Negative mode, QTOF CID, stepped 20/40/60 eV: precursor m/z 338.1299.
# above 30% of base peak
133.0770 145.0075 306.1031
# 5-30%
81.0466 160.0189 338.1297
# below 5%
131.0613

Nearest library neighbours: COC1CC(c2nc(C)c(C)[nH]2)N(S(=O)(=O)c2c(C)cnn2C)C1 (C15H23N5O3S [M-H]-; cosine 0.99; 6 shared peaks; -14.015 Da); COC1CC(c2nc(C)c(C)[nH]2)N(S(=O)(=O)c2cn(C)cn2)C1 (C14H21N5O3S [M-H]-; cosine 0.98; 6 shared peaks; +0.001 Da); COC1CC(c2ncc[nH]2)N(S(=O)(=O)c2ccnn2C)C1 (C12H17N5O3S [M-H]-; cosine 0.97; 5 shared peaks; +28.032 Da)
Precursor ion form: [M-H]-
MolecularFormula: C14H21N5O3S
Which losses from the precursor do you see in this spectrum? CH4O (methanol) to 306.1031
Elucidated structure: COC1CC(c2nc(C)c(C)[nH]2)N(S(=O)(=O)c2ccnn2C)C1
